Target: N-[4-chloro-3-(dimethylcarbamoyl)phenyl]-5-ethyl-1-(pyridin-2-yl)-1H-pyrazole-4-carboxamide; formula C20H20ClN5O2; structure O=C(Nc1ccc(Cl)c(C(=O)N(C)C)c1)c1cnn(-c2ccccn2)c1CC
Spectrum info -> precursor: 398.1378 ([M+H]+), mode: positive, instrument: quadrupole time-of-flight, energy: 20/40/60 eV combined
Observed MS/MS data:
strong (>30%): 200.0827 [C11H10N3O+] 353.0811 [C18H14ClN4O2+] 398.1387 [C20H21ClN5O2+]
medium (5-30%): 145.0768 [C9H9N2+] 172.0879 179.9854 [C8H3ClNO2+]
weak (<5%): 78.0349 [C5H4N+] 155.0617
CCS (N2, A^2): 187.9
